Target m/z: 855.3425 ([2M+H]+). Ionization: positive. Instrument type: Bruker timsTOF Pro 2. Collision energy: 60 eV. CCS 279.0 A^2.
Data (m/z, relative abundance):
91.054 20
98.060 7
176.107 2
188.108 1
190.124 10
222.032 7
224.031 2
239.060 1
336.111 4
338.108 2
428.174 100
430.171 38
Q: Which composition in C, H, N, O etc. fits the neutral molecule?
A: C23H26ClN3O3
Q: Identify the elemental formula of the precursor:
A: C46H53Cl2N6O6+
Q: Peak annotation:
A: 428.174 C23H27ClN3O3+, 222.032 C11H9ClNO2+, 190.124 C12H16NO+, 98.060 C5H8NO+, 91.054 C7H7+
Q: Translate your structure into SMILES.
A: O=C(NCC1CN(Cc2ccccc2)CCO1)c1ccc(Cl)c(N2CCCC2=O)c1
